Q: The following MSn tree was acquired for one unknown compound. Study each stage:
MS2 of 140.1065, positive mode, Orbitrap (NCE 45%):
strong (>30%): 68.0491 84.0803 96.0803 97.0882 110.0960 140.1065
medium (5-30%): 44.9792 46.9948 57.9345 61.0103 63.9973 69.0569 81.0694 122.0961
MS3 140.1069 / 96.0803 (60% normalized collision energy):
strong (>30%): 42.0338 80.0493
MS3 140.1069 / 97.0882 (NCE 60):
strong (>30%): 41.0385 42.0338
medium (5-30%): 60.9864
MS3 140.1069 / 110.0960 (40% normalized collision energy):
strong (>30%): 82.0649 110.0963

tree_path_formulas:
C8H14NO+, minus C2H4O gives C6H10N+
C8H14NO+, minus C2H3O gives C6H11N+
C8H14NO+, minus CH2O gives C7H12N+
Question: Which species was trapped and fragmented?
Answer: [M+H-H2O]+
Question: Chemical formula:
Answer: C8H15NO2
Question: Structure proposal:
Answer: CN1CCCC1CCC(=O)O
Question: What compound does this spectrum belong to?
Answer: 3-(1-methylpyrrolidin-2-yl)propanoic acid
